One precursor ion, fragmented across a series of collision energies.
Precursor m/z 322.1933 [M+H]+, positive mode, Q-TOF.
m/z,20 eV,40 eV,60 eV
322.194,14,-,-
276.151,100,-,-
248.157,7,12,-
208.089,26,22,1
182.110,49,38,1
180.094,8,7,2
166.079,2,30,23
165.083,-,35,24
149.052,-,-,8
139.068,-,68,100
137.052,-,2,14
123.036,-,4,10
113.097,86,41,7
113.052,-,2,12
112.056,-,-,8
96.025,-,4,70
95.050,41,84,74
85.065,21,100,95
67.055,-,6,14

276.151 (C15H19FN3O+) rules the low-energy spectrum, and 139.068 (C7H8FN2+) rules the high-energy one.
Q: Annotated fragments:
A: 276.151 C15H19FN3O+, 248.157 C14H19FN3+, 208.089 C10H11FN3O+, 182.110 C9H13FN3+, 166.079 C8H9FN3+, 165.083 C9H10FN2+, 139.068 C7H8FN2+, 137.052 C7H6FN2+
Q: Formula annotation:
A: C17H24FN3O2
Q: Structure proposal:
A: CCOC1(C(=O)N2CCN(c3cccc(F)n3)CC2)CCCC1
